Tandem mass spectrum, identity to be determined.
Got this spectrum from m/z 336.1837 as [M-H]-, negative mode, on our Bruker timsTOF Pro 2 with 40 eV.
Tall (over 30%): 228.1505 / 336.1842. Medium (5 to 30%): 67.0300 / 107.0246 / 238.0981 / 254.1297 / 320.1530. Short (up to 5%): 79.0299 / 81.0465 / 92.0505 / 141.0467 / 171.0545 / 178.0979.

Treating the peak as [M-H]- leaves a neutral of 336.1837 + 1.0073 = 337.1910 Da.
Exam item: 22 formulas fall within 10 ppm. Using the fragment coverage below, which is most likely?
C16H24FN5O2 -1.3 ppm, 85%
C19H23N5O +2.1 ppm, 100%
C17H28N3O2P -2.8 ppm, 84%
C11H27N7O3S +4.1 ppm, 84%
C16H27N5OS -7.9 ppm, 85%
Going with C19H23N5O here - most fragments fit it, +2.1 ppm off, RDBE 11.
MS2 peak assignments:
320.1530 C18H18N5O-, loss of CH4
254.1297 C15H16N3O-, loss of C4H6N2
238.0981 C14H12N3O-, loss of C5H10N2
228.1505 C14H18N3-, loss of C5H4N2O
107.0246 C5H3N2O-, loss of C14H19N3
Putative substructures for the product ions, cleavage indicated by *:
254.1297 *C(=O)Nc1c(C)c(C(C)(C)C)nn1-c1ccccc1
228.1505 *Nc1c(C)c(C(C)(C)C)nn1-c1ccccc1
107.0246 *C(=O)Cn1cccn1
ID: Cc1c(C(C)(C)C)nn(-c2ccccc2)c1NC(=O)Cn1cccn1  FORMULA: C19H23N5O
